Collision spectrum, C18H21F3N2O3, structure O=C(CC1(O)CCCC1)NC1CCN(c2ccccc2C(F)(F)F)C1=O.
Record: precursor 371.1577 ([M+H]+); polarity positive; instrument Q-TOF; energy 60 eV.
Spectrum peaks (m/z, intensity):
major (> 30 %):
154.0472
moderate (5–30 %):
174.0531 [C8H7F3N+]; 127.0361; 205.0785; 81.0712 [C6H9+]; 150.0360; 79.0556; 208.0575
Ion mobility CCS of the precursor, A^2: 181.2
